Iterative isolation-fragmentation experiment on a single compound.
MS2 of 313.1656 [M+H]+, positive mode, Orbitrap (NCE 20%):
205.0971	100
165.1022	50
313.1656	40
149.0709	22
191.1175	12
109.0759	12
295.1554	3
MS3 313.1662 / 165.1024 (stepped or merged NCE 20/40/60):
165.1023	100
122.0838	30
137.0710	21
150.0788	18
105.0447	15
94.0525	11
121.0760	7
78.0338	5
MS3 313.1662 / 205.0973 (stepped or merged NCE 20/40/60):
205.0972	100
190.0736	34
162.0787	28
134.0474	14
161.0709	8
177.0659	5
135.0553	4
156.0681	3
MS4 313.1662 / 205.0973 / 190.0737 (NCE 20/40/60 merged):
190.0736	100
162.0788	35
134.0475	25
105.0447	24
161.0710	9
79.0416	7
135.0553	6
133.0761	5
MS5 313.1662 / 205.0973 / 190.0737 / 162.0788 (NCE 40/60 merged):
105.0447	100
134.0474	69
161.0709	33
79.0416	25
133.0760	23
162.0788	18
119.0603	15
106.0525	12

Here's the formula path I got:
C17H21N4O2+, minus C8H8N2O gives C9H13N2O+
C17H21N4O2+, minus C6H8N2 gives C11H13N2O2+, minus CH3 gives C10H10N2O2+, minus CO gives C9H10N2O+
Q: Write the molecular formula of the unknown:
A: C17H20N4O2
Q: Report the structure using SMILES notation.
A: COc1cnc2c(c1)CCCN2C(=O)C1CC1c1ccnn1C
